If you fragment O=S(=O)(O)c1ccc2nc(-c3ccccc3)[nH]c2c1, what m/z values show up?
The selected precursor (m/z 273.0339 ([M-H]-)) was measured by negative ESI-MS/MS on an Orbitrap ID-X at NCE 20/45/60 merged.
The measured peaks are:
Large [above 30% of base peak] | 193.0764 [C13H9N2-], 273.0329 [C13H9N2O3S-]
Medium [5-30%] | 79.9569 [O3S-]
Small [below 5%] | 209.0714
